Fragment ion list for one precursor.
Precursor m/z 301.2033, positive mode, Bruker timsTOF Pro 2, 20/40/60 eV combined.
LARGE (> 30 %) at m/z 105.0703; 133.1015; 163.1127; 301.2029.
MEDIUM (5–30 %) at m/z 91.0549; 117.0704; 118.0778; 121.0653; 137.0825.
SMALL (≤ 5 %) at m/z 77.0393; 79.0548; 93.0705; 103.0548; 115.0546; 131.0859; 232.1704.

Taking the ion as [M+H]+, the neutral mass is 301.2033 - 1.0073 = 300.1960 Da.
Q: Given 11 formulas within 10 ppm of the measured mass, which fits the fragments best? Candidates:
C14H25FN4O2 -0.4 ppm, 91%
C15H29N2O2P -2.1 ppm, 88%
C9H26ClFN8 +2.4 ppm, 58%
C17H24N4O +3.4 ppm, 100%
C14H28N4OS -7.9 ppm, 90%
Fragment-based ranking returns C17H24N4O; error = +3.4 ppm, RDBE = 8.
Consistent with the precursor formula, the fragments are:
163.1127 C11H15O+, loss of C6H10N4
137.0825 C6H9N4+, loss of C11H16O
133.1015 C10H13+, loss of C7H12N4O
121.0653 C8H9O+, loss of C9H16N4
118.0778 C9H10+, loss of C8H15N4O
117.0704 C9H9+, loss of C8H16N4O
105.0703 C8H9+, loss of C9H16N4O
91.0549 C7H7+, loss of C10H18N4O; benzyl/tropylium
77.0393 C6H5+, loss of C11H20N4O; phenyl
Cleaved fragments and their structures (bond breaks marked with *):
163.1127 *Cc1cc(C(C)C)ccc1OC
137.0825 *N1CCCC1c1ncn[nH]1
133.1015 *Cc1cc(C(C)C)ccc1*
121.0653 *Cc1cc(*)ccc1OC
These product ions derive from COc1ccc(C(C)C)cc1CN1CCCC1c1ncn[nH]1, molecular formula C17H24N4O.
Stereo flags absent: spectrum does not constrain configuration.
